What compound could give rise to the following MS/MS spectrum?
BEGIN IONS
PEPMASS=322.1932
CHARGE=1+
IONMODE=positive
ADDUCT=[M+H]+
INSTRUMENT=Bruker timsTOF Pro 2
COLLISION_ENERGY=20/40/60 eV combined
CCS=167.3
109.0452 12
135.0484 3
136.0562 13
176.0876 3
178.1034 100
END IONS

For [M+H]+ the neutral molecule weighs 322.1932 - 1.0073 = 321.1859.
Tolerance 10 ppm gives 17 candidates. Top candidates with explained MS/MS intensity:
C17H24FN3O2 +2.1 ppm, 100%
C10H21F2N9O +6.9 ppm, 90%
C12H22F3N7 -9.2 ppm, 11%
C15H23F4N3 +9.7 ppm, 9%
Formula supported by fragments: C17H24FN3O2, +2.1 ppm, RDBE 7.
Key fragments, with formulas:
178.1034 C11H13FN+, loss of C6H12N2O2
136.0562 C8H7FN+, loss of C9H18N2O2
109.0452 C7H6F+, loss of C10H19N3O2; fluorobenzyl
These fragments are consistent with (2S,4S)-1-{[2-fluoro-6-(pyrrolidin-1-yl)phenyl]methyl}-4-methoxypyrrolidine-2-carboxamide, C17H24FN3O2 (COC1CC(C(N)=O)N(Cc2c(F)cccc2N2CCCC2)C1).
